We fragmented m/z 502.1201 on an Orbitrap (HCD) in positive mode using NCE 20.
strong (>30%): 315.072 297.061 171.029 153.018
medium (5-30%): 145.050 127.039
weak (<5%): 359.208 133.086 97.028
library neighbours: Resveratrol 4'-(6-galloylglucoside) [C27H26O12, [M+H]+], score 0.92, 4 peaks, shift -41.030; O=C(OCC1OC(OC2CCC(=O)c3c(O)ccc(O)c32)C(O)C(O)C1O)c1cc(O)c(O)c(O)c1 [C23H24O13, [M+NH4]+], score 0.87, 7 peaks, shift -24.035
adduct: [M+NH4]+
neutral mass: 484.0853
candidate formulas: C20H20O14 (+2.0 ppm), C13H21Cl2F3N6O6 (+2.3 ppm), C28H18FO5P (-2.7 ppm), C15H17F4N6O6P (-4.2 ppm); 248 CHNOPSFCl formulas within 5 ppm
formula: C20H20O14
precursor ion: C20H24NO14+
fragments: 315.072 C13H15O9+; 171.029 C7H7O5+; 153.018 C7H5O4+
class: Phenylpropanoids and polyketides > Tannins
smiles: O=C(OCC1OC(OC(=O)c2cc(O)c(O)c(O)c2)C(O)C(O)C1O)c1cc(O)c(O)c(O)c1
reported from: Phyllanthus emblica, Terminalia chebula, Vachellia tortilis and others
